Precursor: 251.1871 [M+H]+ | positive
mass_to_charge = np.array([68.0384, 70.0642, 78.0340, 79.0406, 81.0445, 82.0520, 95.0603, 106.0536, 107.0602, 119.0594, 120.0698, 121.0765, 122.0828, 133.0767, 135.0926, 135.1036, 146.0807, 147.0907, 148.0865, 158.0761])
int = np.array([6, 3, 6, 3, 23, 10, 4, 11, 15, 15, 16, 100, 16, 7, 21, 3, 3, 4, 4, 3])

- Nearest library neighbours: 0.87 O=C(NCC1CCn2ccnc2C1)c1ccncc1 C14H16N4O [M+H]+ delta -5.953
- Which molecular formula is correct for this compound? C13H22N4O
- Fragmentation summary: 135.0926 C8H11N2+, 121.0765 C7H9N2+, 120.0698 C7H8N2+, 119.0594 C7H7N2+, 81.0445 C4H5N2+
- IHD? 5
- Annotated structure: CN(C)CC(=O)N(C)CC1CCn2ccnc2C1
- Instrument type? Bruker timsTOF Pro 2
- CE: 60 eV
- Collision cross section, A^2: 154.7
